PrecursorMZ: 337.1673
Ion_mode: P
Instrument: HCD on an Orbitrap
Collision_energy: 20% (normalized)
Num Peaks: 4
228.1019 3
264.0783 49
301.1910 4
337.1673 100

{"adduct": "[M+H]+", "neutral_mass": "336.1605", "formula": "C18H25ClN2O2", "smiles": "CC(C)CNC(=O)c1ccc(Cl)c(NC(=O)CC2CCCC2)c1"}
